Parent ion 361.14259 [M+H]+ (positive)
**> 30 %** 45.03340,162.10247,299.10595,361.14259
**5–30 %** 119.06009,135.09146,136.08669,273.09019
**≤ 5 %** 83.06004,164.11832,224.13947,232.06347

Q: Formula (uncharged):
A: C18H21ClN4O2
Q: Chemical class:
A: Pyrazoles
Q: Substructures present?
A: alcohol, benzene ring, pyrazole, pyrimidine, aryl chloride
Q: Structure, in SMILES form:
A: Cc1cc(NCCOCCO)n2nc(-c3ccc(Cl)cc3)c(C)c2n1
Q: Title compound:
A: 2-(2-{[2-(4-chlorophenyl)-3,5-dimethylpyrazolo[1,5-a]pyrimidin-7-yl]amino}ethoxy)ethanol
Q: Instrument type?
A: Orbitrap ID-X
Q: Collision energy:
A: merged NCE 20/45/60
